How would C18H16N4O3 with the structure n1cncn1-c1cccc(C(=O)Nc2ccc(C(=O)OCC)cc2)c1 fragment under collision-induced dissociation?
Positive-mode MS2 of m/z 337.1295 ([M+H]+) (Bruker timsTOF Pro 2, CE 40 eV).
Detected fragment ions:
W (below 5%): 93.0334, 117.0445, 171.0665, 90.0339
M (5-30%): 144.0564, 291.0877
S (above 30% of base peak): 172.0513, 121.0289
Ion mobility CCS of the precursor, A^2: 182.9
